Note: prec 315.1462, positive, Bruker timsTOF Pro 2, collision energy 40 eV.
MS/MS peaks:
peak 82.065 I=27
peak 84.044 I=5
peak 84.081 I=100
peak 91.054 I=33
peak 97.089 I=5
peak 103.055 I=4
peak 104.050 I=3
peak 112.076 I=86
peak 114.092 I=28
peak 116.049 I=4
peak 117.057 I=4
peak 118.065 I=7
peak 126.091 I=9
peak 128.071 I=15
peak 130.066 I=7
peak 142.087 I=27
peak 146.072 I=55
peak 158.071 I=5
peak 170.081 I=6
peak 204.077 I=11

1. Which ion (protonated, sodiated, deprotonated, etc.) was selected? [M+H]+
2. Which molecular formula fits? C16H18N4O3
3. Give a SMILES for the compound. O=C(Cn1cc(-c2ccccc2)nn1)N1CCCCC1C(=O)O
4. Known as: 1-[2-(4-phenyl-1H-1,2,3-triazol-1-yl)acetyl]piperidine-2-carboxylic acid
